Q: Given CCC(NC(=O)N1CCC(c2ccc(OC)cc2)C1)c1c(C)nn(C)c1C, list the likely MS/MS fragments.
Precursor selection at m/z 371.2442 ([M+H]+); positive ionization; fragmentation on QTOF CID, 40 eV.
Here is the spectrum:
# mass/charge	Rel. Int.
111.0919	232
123.0920	72
135.0444	57
151.1236	999
161.0968	253
194.1294	178
204.1026	75
CCS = 183.2
